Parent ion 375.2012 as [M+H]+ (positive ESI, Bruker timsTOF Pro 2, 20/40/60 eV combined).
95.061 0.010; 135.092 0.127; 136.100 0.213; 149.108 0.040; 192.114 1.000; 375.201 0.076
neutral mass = 374.1930
formula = C17H25F3N4O2
fragments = 149.108 C9H13N2+, 136.100 C8H12N2+, 135.092 C8H11N2+
smiles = C1CC(OC)(C(F)(F)F)CCN1C(=O)NCC1CCCn2cc(C)nc21
